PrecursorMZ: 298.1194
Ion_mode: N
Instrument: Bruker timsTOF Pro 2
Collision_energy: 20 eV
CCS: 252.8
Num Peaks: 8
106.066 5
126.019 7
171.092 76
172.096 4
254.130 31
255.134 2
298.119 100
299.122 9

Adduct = [M-H]-
Formula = C16H17N3O3
Fragments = 254.130 C15H16N3O-, 171.092 C11H11N2-, 126.019 C5H4NO3-
Smiles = Cc1ccccc1-n1ncc(C(=O)NC2(C(=O)O)CC2)c1C
